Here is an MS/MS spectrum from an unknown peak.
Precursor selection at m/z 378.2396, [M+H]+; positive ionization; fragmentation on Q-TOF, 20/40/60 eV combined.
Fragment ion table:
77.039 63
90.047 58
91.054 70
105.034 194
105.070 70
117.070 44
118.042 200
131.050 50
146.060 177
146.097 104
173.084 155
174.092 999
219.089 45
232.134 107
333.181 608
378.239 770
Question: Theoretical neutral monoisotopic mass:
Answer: 377.2315
Question: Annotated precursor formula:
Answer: C20H32N3O4+
Question: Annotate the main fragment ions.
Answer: 333.181 C18H25N2O4+; 232.134 C14H18NO2+; 174.092 C11H12NO+; 173.084 C11H11NO+; 146.097 C10H12N+; 146.060 C9H8NO+; 105.034 C7H5O+; 91.054 C7H7+
Question: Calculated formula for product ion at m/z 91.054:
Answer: C7H7+
Question: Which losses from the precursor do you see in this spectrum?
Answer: C2H7N (dimethylamine or ethylamine) to 333.181
Question: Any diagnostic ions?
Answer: 105.034 = benzoyl, 91.054 = benzyl/tropylium, 77.039 = phenyl
Question: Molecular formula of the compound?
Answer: C20H31N3O4
Question: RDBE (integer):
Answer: 7
Question: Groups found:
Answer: carboxylic acid; amide; tertiary amine; benzene ring; morpholine
Question: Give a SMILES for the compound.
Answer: CC1CN(Cc2ccc(C(=O)N(CCN(C)C)CC(=O)O)cc2)CC(C)O1
